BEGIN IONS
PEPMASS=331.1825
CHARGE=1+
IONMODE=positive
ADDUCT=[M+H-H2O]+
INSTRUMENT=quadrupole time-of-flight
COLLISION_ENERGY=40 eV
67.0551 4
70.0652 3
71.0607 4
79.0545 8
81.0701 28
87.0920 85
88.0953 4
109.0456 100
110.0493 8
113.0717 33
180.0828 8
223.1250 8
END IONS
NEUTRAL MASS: 348.1849
PRECURSOR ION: C19H24FN2O2+
FRAGMENTS: 223.1250 C12H16FN2O+, 180.0828 C10H11FNO+, 113.0717 C5H9N2O+, 109.0456 C7H6F+, 87.0920 C4H11N2+, 81.0701 C6H9+, 79.0545 C6H7+, 67.0551 C5H7+
DIAGNOSTIC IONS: 109.0456 = fluorobenzyl
FORMULA: C19H25FN2O3
RDBE: 8
GROUPS: amide; alcohol; benzene ring; piperazine; aryl fluoride
SMILES: O=C(Cc1ccc(F)cc1)N1CCN(C(=O)CC2(O)CCCC2)CC1
NAME: 1-{4-[2-(4-fluorophenyl)acetyl]piperazin-1-yl}-2-(1-hydroxycyclopentyl)ethan-1-one
